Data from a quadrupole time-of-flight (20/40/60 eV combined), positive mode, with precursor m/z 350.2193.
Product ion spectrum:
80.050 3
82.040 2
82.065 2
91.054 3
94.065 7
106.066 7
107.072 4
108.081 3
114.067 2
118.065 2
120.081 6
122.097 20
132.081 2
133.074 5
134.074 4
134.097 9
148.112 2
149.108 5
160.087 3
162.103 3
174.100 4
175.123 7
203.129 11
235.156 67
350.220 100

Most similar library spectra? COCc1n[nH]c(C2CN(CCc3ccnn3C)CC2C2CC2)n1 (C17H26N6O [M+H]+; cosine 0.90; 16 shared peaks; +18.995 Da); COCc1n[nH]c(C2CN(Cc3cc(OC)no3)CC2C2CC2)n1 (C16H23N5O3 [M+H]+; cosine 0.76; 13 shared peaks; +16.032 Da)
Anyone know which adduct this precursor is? [M+H]+
Proposed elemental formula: C17H27N5O3
Any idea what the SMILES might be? COCc1n[nH]c(C2CN(CC(=O)N3CCOCC3)CC2C2CC2)n1
